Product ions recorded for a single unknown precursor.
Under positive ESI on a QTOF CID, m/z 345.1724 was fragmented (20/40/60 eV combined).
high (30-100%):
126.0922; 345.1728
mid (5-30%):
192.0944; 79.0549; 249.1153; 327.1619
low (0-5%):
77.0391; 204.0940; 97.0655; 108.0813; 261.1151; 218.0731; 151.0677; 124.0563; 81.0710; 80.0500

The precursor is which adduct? [M+H]+
State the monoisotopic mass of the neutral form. 344.1649
Major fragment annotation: 327.1619 C18H20FN4O+; 249.1153 C12H14FN4O+; 192.0944 C10H11FN3+; 126.0922 C7H12NO+; 77.0391 C6H5+
Which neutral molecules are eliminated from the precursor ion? H2O (water) to 327.1619
What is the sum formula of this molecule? C18H21FN4O2
Functional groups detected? amide, alcohol, tertiary amine, benzene ring, piperidine, pyrrolidine, pyrazole
Give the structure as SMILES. Cc1cc(NC(=O)CN2CC3C(CO)C3C2)n(-c2ccc(F)cc2)n1
